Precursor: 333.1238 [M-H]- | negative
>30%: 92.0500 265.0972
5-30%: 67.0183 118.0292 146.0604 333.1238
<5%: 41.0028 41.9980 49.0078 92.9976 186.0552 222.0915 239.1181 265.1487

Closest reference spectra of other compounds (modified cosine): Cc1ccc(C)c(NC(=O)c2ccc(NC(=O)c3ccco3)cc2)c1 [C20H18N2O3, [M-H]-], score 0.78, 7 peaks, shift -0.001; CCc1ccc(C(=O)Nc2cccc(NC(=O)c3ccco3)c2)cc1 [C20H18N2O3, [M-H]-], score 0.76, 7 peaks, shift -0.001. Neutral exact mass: 334.1317. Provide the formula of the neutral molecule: C20H18N2O3. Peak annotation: 265.0972 C16H13N2O2-; 92.0500 C6H6N-; 67.0183 C4H3O-. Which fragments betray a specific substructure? 41.9980 = cyanate. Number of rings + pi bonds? 13. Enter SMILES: Cc1cc(C)cc(NC(=O)c2ccc(NC(=O)c3ccco3)cc2)c1. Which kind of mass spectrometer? Orbitrap ID-X. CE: NCE 45.
